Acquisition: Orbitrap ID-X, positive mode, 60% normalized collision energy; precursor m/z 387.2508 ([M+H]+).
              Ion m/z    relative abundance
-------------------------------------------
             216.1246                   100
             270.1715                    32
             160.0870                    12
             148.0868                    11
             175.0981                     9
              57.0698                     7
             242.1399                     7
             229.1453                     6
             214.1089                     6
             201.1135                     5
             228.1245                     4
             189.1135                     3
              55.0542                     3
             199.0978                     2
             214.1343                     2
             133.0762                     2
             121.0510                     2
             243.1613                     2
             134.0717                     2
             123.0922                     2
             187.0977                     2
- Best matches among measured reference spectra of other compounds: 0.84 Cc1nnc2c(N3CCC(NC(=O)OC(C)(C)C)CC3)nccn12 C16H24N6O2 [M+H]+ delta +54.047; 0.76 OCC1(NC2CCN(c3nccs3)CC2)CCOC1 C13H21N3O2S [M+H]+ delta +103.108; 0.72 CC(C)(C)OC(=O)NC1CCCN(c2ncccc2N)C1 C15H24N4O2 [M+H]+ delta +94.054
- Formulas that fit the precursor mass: C20H30N6O2 (+1.3 ppm), C12H34N8O4S (+3.0 ppm), C18H35N4O3P (-3.0 ppm), C25H32F2O (+3.6 ppm); 20 CHNOPSFCl formulas within 5 ppm
- Best-fit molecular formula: C20H30N6O2
- Annotate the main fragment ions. 270.1715 C15H20N5+; 216.1246 C11H14N5+; 160.0870 C9H10N3+
- Detected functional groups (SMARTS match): carbamate; piperidine; pyrazole
- Top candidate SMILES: Cc1nn(-c2nccnc2N2CCC(NC(=O)OC(C)(C)C)CC2)c(C)c1C
